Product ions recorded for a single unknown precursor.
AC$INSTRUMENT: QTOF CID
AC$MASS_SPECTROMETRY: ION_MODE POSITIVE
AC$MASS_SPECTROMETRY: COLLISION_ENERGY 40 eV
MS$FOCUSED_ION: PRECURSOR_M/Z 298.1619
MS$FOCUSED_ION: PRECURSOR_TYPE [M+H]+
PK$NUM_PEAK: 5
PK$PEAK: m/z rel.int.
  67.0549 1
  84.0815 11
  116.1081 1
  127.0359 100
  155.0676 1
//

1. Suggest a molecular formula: C16H21F2NO2
2. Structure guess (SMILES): COCC1CCC1NC(=O)CCCc1cc(F)ccc1F
3. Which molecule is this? 4-(2,5-difluorophenyl)-N-[(1R,2S)-2-(methoxymethyl)cyclobutyl]butanamide
